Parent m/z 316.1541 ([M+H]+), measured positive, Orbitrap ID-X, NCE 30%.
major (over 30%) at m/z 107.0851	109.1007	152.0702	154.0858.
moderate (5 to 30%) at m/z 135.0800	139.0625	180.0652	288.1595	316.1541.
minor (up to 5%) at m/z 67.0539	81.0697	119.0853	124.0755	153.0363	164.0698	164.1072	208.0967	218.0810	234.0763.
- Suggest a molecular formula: C18H21NO4
- Which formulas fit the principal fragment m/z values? 154.0858 C8H12NO2+; 152.0702 C8H10NO2+; 135.0800 C9H11O+; 109.1007 C8H13+; 107.0851 C8H11+
- Which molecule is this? 2-(2,4-dimethoxyphenyl)-5,6-dimethyl-3a,4,7,7a-tetrahydro-1H-isoindole-1,3(2H)-dione
- Which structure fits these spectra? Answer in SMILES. COc1ccc(N2C(=O)C3CC(C)=C(C)CC3C2=O)c(OC)c1
